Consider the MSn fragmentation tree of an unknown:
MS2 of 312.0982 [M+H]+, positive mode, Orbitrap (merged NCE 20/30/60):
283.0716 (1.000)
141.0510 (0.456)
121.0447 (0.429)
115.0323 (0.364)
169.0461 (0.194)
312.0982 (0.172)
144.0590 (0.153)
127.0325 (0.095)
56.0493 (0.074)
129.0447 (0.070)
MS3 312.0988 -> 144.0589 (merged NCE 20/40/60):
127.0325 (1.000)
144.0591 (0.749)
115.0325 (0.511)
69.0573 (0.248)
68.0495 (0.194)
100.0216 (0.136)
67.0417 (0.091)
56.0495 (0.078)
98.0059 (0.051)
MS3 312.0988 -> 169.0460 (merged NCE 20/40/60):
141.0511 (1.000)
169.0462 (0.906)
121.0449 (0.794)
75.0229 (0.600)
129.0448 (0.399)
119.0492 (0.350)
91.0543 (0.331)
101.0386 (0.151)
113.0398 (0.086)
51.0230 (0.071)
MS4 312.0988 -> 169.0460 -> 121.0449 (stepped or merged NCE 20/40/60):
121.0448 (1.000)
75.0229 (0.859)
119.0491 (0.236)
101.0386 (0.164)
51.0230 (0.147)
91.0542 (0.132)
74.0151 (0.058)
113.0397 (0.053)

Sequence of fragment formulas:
C14H16F2N3OS+ -(C9H6F2O)-> C5H10N3S+
C14H16F2N3OS+ -(C5H9N3S)-> C9H7F2O+ -(CHFO)-> C8H6F+
1. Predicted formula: C14H15F2N3OS
2. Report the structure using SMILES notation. NCCc1c[nH]c(=S)n1C1COc2c(F)cc(F)cc2C1
3. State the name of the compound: Etamicastat
